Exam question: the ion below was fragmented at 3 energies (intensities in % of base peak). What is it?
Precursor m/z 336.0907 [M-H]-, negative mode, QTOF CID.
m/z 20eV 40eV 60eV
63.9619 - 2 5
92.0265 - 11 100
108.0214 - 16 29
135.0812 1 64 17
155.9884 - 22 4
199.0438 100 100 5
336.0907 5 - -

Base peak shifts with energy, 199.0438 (C9H11O3S-) first, then 92.0265 (C6H4O-) at the top of the ramp.
{"fragments": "199.0438 C9H11O3S-; 155.9884 C6H4O3S-; 135.0812 C9H11O-; 92.0265 C6H4O-", "formula": "C16H19NO5S", "smiles": "c1ccc(O)c(NS(=O)(=O)c2ccc(OCCC)cc2)c1CO"}
